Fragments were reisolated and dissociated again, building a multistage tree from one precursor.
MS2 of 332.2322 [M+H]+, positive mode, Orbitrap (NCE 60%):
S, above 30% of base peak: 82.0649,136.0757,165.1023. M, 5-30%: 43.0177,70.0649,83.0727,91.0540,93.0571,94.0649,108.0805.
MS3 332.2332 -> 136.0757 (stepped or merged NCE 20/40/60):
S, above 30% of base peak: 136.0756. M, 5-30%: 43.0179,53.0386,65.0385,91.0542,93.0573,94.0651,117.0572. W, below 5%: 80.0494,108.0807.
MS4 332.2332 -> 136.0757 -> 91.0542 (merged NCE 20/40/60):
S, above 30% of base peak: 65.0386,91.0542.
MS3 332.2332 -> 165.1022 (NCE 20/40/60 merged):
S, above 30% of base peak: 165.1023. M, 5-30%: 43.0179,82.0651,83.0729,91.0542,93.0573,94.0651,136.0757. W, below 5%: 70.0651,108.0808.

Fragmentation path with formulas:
C19H30N3O2+ -(C11H20N2O)-> C8H10NO+ -(CH3NO)-> C7H7+
C19H30N3O2+ -(C10H17NO)-> C9H13N2O+
FORMULA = C19H29N3O2
SMILES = Cc1cc(C2CCCN2CC(=O)N2CCCC3CCCCC32)no1
